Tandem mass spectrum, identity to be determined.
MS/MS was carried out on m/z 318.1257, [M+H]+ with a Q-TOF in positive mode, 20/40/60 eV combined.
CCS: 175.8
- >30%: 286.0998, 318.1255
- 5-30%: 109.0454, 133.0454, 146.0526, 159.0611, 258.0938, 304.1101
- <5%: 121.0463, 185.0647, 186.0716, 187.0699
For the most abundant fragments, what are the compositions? 304.1101 C15H15FN3O3+, 286.0998 C15H13FN3O2+, 146.0526 C10H7F+, 133.0454 C9H6F+, 121.0463 C8H6F+, 109.0454 C7H6F+. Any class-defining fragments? 109.0454 = fluorobenzyl. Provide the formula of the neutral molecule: C16H16FN3O3. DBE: 10. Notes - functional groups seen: ester; methoxy; aniline nitrogen; benzene ring; morpholine; aryl fluoride. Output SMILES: COC(=O)c1ccc(N2CCOC(c3ccc(F)cc3)C2)nn1.
